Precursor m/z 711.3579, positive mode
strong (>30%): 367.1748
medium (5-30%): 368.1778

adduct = [2M+Na]+
formula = C18H24N4O3
instrument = Bruker timsTOF Pro 2
collision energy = stepped 20/40/60 eV
ccs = 258.8
